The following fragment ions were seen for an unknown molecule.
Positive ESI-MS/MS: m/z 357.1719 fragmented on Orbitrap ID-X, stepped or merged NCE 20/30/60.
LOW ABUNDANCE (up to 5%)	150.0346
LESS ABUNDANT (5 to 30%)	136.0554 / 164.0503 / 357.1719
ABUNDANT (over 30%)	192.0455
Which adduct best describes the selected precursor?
[M+H]+
What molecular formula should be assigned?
C19H21FN4O2
Best-matching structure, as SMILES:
Cn1nccc1C1CCCN(C(=O)c2cc3c(cc2F)NC(=O)CC3)C1
